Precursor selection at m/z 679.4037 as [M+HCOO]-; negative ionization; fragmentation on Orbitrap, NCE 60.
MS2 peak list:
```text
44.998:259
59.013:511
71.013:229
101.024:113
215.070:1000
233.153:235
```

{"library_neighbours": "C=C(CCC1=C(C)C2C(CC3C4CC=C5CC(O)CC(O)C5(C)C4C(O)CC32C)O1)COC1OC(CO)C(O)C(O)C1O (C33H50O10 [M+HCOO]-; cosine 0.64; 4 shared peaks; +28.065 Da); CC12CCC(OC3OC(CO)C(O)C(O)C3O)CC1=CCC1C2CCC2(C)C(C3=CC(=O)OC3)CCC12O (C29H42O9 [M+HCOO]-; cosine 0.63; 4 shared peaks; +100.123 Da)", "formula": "C36H58O9", "diagnostic_ions": "59.013 = acetate or sugar cross-ring ion", "class": "Cucurbitacins", "np_class": "Terpenoids; Triterpenoids", "smiles": "CC(CC=CC(C)(C)O)C1CCC2(C)C3C(OC4OC(CO)C(O)C(O)C4O)C=C4C(CCC(O)C4(C)C)C3(C=O)CCC12C", "name": "Momordicoside L", "main_genus": "Momordica"}
